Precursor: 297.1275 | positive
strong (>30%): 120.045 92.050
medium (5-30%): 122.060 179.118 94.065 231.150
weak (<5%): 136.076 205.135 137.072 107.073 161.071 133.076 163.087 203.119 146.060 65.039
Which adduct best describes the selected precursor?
[M+H]+
Candidate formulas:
C14H20N2O3S (+2.6 ppm), C13H22ClFO4 (+3.9 ppm), C13H23Cl2FN2 (-6.8 ppm); 32 CHNOPSFCl formulas within 10 ppm
Proposed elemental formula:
C14H20N2O3S
Assigned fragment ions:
122.060 C7H8NO+; 120.045 C7H6NO+; 92.050 C6H6N+
What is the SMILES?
CCCN(C(=O)c1ccc(C)nc1)C1CCS(=O)(=O)C1
Which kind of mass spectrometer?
Bruker timsTOF Pro 2
CE:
40 eV
CCS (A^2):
170.1
